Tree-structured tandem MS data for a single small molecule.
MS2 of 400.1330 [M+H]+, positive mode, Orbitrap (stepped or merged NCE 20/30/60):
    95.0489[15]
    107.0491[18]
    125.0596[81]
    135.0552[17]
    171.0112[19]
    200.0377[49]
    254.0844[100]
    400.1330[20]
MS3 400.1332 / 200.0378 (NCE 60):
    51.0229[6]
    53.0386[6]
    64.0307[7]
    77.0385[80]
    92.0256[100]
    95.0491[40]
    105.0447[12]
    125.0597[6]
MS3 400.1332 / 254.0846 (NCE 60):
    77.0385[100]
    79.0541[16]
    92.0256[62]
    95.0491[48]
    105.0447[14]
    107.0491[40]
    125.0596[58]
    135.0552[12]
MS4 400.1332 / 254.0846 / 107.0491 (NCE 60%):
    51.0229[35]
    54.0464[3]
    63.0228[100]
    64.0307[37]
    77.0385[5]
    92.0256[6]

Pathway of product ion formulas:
C20H22N3O4S+, minus C12H12N2O gives C8H10NO3S+
C20H22N3O4S+, minus C8H6N2O gives C12H16NO3S+, minus C5H9NO2S gives C7H7O+
Neutral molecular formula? C20H21N3O4S
What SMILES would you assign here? COc1cccc(S(=O)(=O)N2CCCC(n3cnc4ccccc4c3=O)C2)c1
